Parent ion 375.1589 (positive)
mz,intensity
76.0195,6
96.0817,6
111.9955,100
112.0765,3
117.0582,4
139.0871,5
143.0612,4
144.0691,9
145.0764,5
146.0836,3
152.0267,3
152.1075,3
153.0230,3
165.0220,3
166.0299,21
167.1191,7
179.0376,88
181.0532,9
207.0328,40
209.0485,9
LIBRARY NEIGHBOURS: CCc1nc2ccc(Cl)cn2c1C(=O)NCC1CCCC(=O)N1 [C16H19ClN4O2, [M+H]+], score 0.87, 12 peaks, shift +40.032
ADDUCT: [M+H]+
CANDIDATE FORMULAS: C15H24FN4O4P (-0.8 ppm), C19H23ClN4O2 (+1.8 ppm), C14H31O7PS (-3.2 ppm), C10H24FN6O6P (+10.0 ppm); 102 CHNOPSFCl formulas within 10 ppm
FORMULA: C19H23ClN4O2
PRECURSOR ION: C19H24ClN4O2+
FRAGMENTS: 207.0328 C10H8ClN2O+, 181.0532 C9H10ClN2+, 179.0376 C9H8ClN2+
SMILES: CCc1nc2ccc(Cl)cn2c1C(=O)N1CCC2(CCN(C)C2=O)CC1
INSTRUMENT: Bruker timsTOF Pro 2
COLLISION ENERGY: 60 eV
CCS: 185.4
